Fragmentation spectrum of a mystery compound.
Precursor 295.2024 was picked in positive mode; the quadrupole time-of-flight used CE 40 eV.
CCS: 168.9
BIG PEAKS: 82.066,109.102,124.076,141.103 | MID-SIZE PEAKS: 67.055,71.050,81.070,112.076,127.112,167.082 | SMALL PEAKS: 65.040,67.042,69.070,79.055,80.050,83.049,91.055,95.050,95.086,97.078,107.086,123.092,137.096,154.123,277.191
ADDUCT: [M+H]+
FRAGMENTS: 167.082 C8H11N2O2+; 141.103 C7H13N2O+; 124.076 C7H10NO+; 112.076 C6H10NO+; 109.102 C8H13+; 82.066 C5H8N+; 81.070 C6H9+; 67.055 C5H7+
FORMULA: C16H26N2O3
RDBE: 5
SMILES: Cc1noc(C)c1CCNC(=O)C1CCCOC1C(C)C
NAME: N-[2-(3,5-dimethyl-1,2-oxazol-4-yl)ethyl]-2-(propan-2-yl)oxane-3-carboxamide
